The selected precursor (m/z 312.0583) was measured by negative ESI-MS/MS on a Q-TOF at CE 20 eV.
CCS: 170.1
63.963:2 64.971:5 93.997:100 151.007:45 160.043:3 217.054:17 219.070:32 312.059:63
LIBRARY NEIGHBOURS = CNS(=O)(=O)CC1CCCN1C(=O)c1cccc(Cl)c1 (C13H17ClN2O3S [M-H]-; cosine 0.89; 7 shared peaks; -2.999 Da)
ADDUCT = [M-H]-
CANDIDATE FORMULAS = C11H10ClF2N7 (+0.5 ppm), C13H16ClN3O2S (+1.3 ppm), C22H7N3 (+5.0 ppm), C11H12F5N3S (-5.2 ppm), C14H8F5N3 (+5.6 ppm); 63 CHNOPSFCl formulas within 10 ppm
FORMULA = C13H16ClN3O2S
PRECURSOR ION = C13H15ClN3O2S-
SMILES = CNS(=O)(=O)CC1CCCN1c1ccc(Cl)cc1C#N
